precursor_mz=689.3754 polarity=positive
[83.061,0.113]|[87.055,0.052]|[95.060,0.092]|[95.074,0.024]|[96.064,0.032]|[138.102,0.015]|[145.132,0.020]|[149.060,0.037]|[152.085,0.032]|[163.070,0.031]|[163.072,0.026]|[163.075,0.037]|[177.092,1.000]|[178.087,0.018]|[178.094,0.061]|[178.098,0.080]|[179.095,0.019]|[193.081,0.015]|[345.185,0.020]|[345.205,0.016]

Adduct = [2M+H]+
Formula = C18H24N4O3
Fragments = 177.092 C11H13O2+; 163.075 C10H11O2+; 95.060 C5H7N2+; 87.055 C3H7N2O+; 83.061 C4H7N2+
Smiles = CC(NC(=O)N(C)Cc1cnn(C)c1)c1ccc2c(c1)OCCCO2
Instrument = Bruker timsTOF Pro 2
Collision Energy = 60 eV
Ccs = 251.9
